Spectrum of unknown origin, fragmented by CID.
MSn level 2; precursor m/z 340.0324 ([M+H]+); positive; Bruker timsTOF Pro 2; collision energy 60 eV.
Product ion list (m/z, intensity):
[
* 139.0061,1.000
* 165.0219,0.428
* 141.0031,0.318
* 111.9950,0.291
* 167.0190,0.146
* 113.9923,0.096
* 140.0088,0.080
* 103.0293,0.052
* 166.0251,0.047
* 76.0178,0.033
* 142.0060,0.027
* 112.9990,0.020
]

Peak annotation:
165.0219 C8H6ClN2+
Which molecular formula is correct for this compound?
C14H11ClFN3O2S
SMILES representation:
O=S(=O)(NCc1cn2cc(Cl)ccc2n1)c1ccc(F)cc1
